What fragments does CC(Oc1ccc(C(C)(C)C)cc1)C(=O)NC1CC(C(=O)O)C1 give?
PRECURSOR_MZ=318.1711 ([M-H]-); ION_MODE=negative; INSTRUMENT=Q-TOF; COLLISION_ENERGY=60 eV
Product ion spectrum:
{"peaks": [[114.0554, 2, "C5H8NO2-"], [132.0822, 7, "C9H10N-"], [133.0659, 28, "C9H9O-"], [134.0739, 10, "C9H10O-"], [148.1134, 29, "C10H14N-"], [149.0973, 100, "C10H13O-"], [174.1309, 3, "C12H16N-"]]}
